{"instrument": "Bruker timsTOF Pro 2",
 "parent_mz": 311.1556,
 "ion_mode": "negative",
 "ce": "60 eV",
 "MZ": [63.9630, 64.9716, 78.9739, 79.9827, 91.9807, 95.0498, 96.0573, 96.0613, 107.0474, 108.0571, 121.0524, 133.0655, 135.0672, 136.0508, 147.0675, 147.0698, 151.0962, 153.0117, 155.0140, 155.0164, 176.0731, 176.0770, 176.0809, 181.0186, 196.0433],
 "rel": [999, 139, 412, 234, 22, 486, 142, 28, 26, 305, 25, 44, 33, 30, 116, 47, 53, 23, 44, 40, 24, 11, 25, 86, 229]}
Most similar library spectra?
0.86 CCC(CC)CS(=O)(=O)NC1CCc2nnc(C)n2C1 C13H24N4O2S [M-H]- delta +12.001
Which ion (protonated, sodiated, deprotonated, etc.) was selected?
[M-H]-
Determine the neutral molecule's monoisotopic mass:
312.1620
Based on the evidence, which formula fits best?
C14H24N4O2S
Can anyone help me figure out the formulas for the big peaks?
108.0571 C5H6N3-; 96.0573 C4H6N3-; 79.9827 H2NO2S-; 78.9739 HNO2S-; 63.9630 O2S-
Mass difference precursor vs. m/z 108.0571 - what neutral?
C9H17NO2S
What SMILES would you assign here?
Cc1nnc2n1CC(NS(=O)(=O)CC1CCCCC1)CC2
